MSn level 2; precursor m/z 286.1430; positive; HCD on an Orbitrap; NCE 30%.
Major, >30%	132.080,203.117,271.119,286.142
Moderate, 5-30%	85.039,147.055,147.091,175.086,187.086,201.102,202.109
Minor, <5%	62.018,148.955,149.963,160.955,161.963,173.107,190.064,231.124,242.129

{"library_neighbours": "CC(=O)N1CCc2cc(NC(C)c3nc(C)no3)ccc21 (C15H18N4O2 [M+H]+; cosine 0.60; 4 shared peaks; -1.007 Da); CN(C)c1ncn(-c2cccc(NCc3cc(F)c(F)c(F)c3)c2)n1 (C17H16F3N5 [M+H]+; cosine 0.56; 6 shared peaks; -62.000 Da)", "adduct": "[M]+", "candidate_formulas": "C10H21F3N4S (-1.2 ppm), C15H18N4O2 (+2.0 ppm), C14H23ClN2O2 (-4.4 ppm), C10H19ClN8 (+5.0 ppm); 12 CHNOPSFCl formulas within 5 ppm", "formula": "C15H18N4O2", "precursor_ion": "C15H18N4O2+", "fragments": "271.119 C14H15N4O2+; 203.117 C12H15N2O+; 202.109 C12H14N2O+; 201.102 C12H13N2O+; 187.086 C11H11N2O+; 175.086 C10H11N2O+; 147.091 C9H11N2+; 132.080 C9H10N+", "smiles": "Cc1noc(C(C)Nc2ccc3c(c2)CCCC(=O)N3)n1"}
